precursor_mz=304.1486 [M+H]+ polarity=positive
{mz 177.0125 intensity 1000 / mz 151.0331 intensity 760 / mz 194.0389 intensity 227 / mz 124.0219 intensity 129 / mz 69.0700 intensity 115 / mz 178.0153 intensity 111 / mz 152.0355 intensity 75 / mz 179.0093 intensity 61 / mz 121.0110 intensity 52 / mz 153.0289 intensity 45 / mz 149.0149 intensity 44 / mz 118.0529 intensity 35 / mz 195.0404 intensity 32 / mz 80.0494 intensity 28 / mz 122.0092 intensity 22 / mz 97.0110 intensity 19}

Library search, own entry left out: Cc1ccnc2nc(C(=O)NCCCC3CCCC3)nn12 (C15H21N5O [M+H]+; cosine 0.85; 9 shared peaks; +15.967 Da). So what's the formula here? C16H21N3OS. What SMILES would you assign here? C1C(C)CCC(NC(=O)c2ccc(-c3cc[nH]n3)s2)C1C. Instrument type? Bruker timsTOF Pro 2. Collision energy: 40 eV. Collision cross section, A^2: 176.1.
